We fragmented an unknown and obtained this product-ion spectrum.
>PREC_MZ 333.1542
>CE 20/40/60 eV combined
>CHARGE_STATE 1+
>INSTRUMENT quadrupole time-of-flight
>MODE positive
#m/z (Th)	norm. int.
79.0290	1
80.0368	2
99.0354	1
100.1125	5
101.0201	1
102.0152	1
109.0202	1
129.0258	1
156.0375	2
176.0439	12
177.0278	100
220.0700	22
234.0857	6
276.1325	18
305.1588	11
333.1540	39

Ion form [M+H]+; neutral M computed as 333.1542 - 1.0073 = 332.1469.
Accurate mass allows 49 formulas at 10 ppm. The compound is C14H19F3N4O2 (+2.7 ppm, 6 rings plus double bonds).
Top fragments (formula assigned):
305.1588 C13H20F3N4O+, loss of carbon monoxide (CO)
276.1325 C12H17F3N3O+, loss of C2H3NO
234.0857 C9H11F3N3O+, loss of C5H9NO
220.0700 C8H9F3N3O+, loss of C6H11NO
177.0278 C6H4F3N2O+, loss of C8H16N2O
176.0439 C6H5F3N3+, loss of C8H15NO2
100.1125 C6H14N+, loss of C8H6F3N3O2
Structure: c1c(C(=O)N2CCN(CC(C)C)C(=O)C2)nn(C)c1C(F)(F)F (C14H19F3N4O2).
